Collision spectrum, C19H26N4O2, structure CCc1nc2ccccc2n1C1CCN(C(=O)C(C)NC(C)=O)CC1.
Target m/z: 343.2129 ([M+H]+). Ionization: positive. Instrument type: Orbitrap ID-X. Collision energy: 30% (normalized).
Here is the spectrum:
|mz|rel_int|ion|
|:---|:---|:---|
|84.0802|100|C5H10N+|
|147.0911|54|C9H11N2+|
|343.2122|26|C19H27N4O2+|
|114.0544|8|C5H8NO2+|
|86.0595|7|C4H8NO+|
|56.0491|6|C3H6N+|
|44.0492|5|C2H6N+|
|230.1652|2|C14H20N3+|
